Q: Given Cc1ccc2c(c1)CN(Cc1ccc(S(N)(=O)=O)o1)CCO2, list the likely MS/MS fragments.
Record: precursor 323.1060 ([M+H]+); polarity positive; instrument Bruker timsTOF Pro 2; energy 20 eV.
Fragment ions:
mz=96.0453 int=15 C5H6NO+
mz=97.0293 int=7
mz=121.0660 int=2 C8H9O+
mz=122.0610 int=5 C7H8NO+
mz=147.0814 int=5 C10H11O+
mz=149.0968 int=3 C10H13O+
mz=160.0071 int=71 C5H6NO3S+
mz=162.0920 int=8 C10H12NO+
mz=164.1076 int=43 C10H14NO+
mz=201.0335 int=4
mz=203.0494 int=6
mz=213.0916 int=3 C14H13O2+
mz=242.1187 int=36 C15H16NO2+
mz=244.1339 int=5 C15H18NO2+
mz=323.1066 int=100 C15H19N2O4S+
CCS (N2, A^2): 174.3
